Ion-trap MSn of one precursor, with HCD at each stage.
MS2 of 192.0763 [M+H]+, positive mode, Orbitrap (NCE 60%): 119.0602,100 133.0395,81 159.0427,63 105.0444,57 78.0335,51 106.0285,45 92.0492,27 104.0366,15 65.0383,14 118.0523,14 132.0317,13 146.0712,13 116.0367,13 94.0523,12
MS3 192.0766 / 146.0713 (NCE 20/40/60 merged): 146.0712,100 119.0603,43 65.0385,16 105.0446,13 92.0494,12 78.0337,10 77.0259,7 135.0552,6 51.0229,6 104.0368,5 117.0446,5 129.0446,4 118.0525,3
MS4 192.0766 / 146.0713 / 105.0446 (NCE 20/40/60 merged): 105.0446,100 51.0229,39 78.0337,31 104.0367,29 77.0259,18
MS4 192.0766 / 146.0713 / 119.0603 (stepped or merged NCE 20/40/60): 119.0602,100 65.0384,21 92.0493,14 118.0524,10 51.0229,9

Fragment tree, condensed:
C9H10N3O2+, minus CH2O2 gives C8H8N3+, minus C2H3N gives C6H5N2+
C9H10N3O2+, minus CH2O2 gives C8H8N3+, minus CHN gives C7H7N2+
Formula: C9H9N3O2
Smiles: Cn1cc(-c2c[nH]cc2C(=O)O)cn1
